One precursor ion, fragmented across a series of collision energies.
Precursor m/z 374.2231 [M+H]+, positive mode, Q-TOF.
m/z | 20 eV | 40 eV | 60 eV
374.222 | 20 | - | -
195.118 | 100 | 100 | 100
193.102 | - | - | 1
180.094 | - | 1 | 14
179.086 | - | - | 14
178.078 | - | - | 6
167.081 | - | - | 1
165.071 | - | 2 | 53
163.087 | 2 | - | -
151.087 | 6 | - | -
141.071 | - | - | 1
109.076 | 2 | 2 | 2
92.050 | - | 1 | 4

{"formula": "C24H27N3O", "smiles": "Cc1cc(C)cc(-c2ccc(CNCCC(=O)NCc3ccccn3)cc2)c1"}
